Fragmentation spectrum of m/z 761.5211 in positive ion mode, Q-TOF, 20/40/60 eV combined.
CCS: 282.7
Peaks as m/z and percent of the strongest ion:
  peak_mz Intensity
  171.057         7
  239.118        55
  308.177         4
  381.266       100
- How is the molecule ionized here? [2M+H]+
- What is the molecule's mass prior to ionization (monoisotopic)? 380.2576
- formula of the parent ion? C46H65N8O2+
- Note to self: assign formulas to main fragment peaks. 381.266 C23H33N4O+, 239.118 C15H15N2O+, 171.057 C10H7N2O+
- What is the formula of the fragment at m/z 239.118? C15H15N2O+
- Neutral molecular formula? C23H32N4O
- Unsaturation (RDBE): 10
- Substructures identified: amide; tertiary amine; benzene ring; pyrrolidine; pyrazole
- Structural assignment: CCN(CC)C1CCN(C(=O)c2cnn(C3CCCC3)c2-c2ccccc2)C1
- Putative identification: 1-(1-cyclopentyl-5-phenyl-1H-pyrazole-4-carbonyl)-N,N-diethylpyrrolidin-3-amine
